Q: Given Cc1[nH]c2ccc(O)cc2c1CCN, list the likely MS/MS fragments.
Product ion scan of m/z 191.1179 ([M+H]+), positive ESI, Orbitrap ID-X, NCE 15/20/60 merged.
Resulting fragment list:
{128.0619, 2%} (C10H8+), {129.0697, 3%} (C10H9+), {130.0650, 6%} (C9H8N+), {131.0728, 9%} (C9H9N+), {133.0521, 2%} (C8H7NO+)
{146.0964, 3%} (C10H12N+), {159.0679, 44%} (C10H9NO+), {174.0915, 100%} (C11H12NO+)
